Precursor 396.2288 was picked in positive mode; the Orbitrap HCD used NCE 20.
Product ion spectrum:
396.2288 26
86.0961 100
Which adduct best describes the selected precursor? [M+H]+. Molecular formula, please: C23H29N3O3. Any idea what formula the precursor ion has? C23H30N3O3+. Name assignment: CINPA1. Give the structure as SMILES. CCOC(=O)Nc1ccc2c(c1)N(C(=O)CN(CC)CC)c1ccccc1CC2.
